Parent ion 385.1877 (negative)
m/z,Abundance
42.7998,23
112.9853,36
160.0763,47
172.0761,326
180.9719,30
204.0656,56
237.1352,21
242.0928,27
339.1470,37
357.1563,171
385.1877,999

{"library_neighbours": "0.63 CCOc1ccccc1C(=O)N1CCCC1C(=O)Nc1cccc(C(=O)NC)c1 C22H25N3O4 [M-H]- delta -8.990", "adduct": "[M-H]-", "formula": "C20H26N4O4", "fragments": "357.1563 C18H21N4O4-, 339.1470 C18H19N4O3-, 172.0761 C11H10NO-, 160.0763 C10H10NO-", "smiles": "CCOc1ccccc1C(=O)N1CCCC1C(=O)Nc1cnn(CCOC)c1", "instrument": "Orbitrap ID-X", "collision_energy": "20% (normalized)"}
